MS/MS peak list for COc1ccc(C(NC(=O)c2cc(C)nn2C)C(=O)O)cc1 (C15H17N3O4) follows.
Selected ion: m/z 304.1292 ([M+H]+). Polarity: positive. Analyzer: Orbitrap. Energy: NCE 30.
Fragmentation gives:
dominant (>30%)	140.082 [C6H10N3O+],165.055 [C9H9O3+],258.124 [C14H16N3O2+],304.129 [C15H18N3O4+]
intermediate (5-30%)	97.076 [C5H9N2+],123.055 [C6H7N2O+],137.060 [C8H9O2+],162.055 [C9H8NO2+]
